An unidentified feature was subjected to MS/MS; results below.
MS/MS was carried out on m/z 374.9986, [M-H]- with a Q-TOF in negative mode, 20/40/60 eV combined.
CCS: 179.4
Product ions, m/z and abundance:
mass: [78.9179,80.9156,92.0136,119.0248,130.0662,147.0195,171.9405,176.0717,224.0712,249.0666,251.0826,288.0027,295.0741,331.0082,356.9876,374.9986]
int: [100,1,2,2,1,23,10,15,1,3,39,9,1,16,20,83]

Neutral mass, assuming [M-H]-: 374.9986 + 1.0073 = 376.0059 Da.
Allowing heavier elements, C16H13BrN2O4 fits at 0.0 ppm (RDBE 11).
Fragment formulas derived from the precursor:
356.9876 C16H10BrN2O3-, loss of water (H2O)
331.0082 C15H12BrN2O2-, loss of carbon dioxide (CO2)
251.0826 C15H11N2O2-, loss of CHBrO2
147.0195 C7H3N2O2-, loss of C9H9BrO2
78.9179 Br-, loss of C16H12N2O4; bromide
Taken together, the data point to 2-(5-bromo-6-oxo-1,6-dihydropyridine-3-carbonyl)-1,2,3,4-tetrahydroisoquinoline-3-carboxylic acid (C16H13BrN2O4; O=C(O)C1Cc2ccccc2CN1C(=O)c1c[nH]c(=O)c(Br)c1).
